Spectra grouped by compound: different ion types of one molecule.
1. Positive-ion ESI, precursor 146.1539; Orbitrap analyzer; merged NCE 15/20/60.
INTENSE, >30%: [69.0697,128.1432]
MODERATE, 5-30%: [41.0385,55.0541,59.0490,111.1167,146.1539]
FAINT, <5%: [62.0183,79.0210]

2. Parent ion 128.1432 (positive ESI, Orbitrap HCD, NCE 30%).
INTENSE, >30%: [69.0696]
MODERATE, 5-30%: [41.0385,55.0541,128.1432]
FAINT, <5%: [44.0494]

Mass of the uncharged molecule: 145.1466 from 146.1539 as [M+H]+, 145.1465 from 128.1432 as [M+H-H2O]+.
FORMULA	C8H19NO
FRAGMENTS	from the [M+H-H2O]+ precursor, 69.0696 C5H9+, 55.0541 C4H7+, 44.0494 C2H6N+, 41.0385 C3H5+
CLASS	Alcohols and polyols
SMILES	CC(N)CCCC(C)(C)O
